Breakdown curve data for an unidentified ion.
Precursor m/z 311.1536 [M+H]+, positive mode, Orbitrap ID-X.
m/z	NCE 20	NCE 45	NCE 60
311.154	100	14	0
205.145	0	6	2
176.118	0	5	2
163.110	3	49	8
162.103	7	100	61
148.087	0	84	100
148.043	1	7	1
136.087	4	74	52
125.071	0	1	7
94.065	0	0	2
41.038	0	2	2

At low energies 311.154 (C14H23N4O2S+) dominates the spectrum; 148.087 (C8H10N3+) does so at high energies.
Q: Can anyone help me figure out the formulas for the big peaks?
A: 163.110 C9H13N3+, 162.103 C9H12N3+, 148.087 C8H10N3+, 136.087 C7H10N3+
Q: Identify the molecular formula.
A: C14H22N4O2S
Q: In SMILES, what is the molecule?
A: Cc1cc(C)nc(N2CC(CN(C)S(=O)(=O)C3CC3)C2)n1
